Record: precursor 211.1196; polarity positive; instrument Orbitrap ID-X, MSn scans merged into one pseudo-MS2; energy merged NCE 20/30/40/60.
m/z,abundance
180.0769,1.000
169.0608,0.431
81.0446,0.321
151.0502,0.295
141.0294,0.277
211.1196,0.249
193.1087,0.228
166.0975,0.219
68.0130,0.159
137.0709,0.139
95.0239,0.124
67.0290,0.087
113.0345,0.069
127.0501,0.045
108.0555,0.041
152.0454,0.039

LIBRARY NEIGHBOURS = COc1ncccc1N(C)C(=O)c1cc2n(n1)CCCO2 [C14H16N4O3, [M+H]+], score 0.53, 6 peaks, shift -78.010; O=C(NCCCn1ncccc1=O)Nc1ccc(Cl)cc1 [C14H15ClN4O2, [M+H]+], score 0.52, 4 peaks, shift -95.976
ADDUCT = [M+H]+
NEUTRAL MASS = 210.1117
CANDIDATE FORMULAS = C6H15FN4O3 (-2.4 ppm), C9H14N4O2 (+3.1 ppm), C7H19N2O3P (-4.8 ppm)
FORMULA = C9H14N4O2
FRAGMENTS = 193.1087 C9H13N4O+; 180.0769 C8H10N3O2+; 152.0454 C6H6N3O2+; 151.0502 C7H7N2O2+; 137.0709 C7H9N2O+; 108.0555 C5H6N3+
NEUTRAL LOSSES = H2O (water) to 193.1087, CH5N (methylamine) to 180.0769
CLASS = Carboxylic acid derivatives
SMILES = CNC(=O)c1ncn(CC)c1C(=O)NC
NAME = Etimizol
